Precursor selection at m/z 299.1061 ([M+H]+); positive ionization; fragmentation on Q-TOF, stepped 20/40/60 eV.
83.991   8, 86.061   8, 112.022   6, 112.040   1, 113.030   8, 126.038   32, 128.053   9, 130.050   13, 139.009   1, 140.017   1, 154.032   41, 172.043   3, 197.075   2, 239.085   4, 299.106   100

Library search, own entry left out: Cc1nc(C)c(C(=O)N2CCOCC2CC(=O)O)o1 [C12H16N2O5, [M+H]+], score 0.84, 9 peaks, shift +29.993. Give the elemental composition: C13H18N2O4S. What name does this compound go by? 2-{4-[2-(propan-2-yl)-1,3-thiazole-5-carbonyl]morpholin-3-yl}acetic acid. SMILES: CC(C)c1ncc(C(=O)N2CCOCC2CC(=O)O)s1.
